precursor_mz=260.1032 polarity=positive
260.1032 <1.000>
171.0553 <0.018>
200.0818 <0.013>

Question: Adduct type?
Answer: [M+H]+
Question: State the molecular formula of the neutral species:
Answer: C13H13N3O3
Question: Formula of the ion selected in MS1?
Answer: C13H14N3O3+
Question: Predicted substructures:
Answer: carboxylic acid; amide; benzene ring; imidazole
Question: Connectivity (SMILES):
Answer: O=C(O)CCNC(=O)c1cccc(-n2ccnc2)c1
Question: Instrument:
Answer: Orbitrap ID-X
Question: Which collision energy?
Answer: NCE 20
